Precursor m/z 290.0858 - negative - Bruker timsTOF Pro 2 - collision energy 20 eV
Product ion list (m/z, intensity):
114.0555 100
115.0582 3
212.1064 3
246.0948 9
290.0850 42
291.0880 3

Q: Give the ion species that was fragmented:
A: [M-H]-
Q: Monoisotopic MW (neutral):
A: 291.0929
Q: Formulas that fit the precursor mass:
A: C15H17NO3S (+0.6 ppm), C8H17N7OS2 (-1.8 ppm), C12H16ClF2N3O (-6.6 ppm), C15H14FNO4 (+8.2 ppm); 32 CHNOPSFCl formulas within 10 ppm
Q: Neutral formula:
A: C15H17NO3S
Q: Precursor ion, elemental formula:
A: C15H16NO3S-
Q: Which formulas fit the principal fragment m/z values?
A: 246.0948 C14H16NOS-; 114.0555 C5H8NO2-
Q: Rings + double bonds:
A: 8
Q: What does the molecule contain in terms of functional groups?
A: carboxylic acid, amide, thioether, benzene ring, pyrrolidine
Q: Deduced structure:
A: O=C(O)C1CCCN1C(=O)C1SCCc2ccccc21
